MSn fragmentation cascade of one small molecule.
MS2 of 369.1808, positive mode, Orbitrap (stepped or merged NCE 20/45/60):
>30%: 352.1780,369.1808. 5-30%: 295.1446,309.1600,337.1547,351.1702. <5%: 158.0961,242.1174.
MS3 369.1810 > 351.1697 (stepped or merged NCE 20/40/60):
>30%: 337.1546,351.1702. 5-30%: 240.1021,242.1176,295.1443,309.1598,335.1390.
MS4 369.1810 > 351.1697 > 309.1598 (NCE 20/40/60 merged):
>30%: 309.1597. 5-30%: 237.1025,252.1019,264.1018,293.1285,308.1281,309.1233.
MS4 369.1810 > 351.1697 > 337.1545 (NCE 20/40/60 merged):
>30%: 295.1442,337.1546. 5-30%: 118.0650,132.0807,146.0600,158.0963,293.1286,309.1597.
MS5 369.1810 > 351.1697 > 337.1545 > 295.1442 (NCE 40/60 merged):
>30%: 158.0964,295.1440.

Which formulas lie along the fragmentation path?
C21H25N2O4+ -(H2O)-> C21H23N2O3+ -(C2H2O)-> C19H21N2O2+
C21H25N2O4+ -(H2O)-> C21H23N2O3+ -(CH2)-> C20H21N2O3+ -(C2H2O)-> C18H19N2O2+
- Which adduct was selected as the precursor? [M+H]+
- What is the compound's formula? C21H24N2O4
- Which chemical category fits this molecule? Quinolines and derivatives / Hydroquinolines
- Canonical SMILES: COc1cc2c(cc1OC)N1C(=O)CC34C=CC[N+]5([O-])CCC2C(CC3)C145
